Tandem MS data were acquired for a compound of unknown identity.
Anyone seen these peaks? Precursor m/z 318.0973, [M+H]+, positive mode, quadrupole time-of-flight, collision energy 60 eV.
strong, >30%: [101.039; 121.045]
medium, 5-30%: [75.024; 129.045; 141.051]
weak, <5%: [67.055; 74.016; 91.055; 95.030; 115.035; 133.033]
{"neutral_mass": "317.0897", "precursor_ion": "C14H18F2NO3S+", "fragments": "141.051 C8H7F2+, 121.045 C8H6F+, 101.039 C8H5+", "formula": "C14H17F2NO3S", "rdbe": "6", "groups": "amide; benzene ring; aryl fluoride", "smiles": "CC(C(=O)NC1CCS(=O)(=O)CC1)c1c(F)cccc1F"}
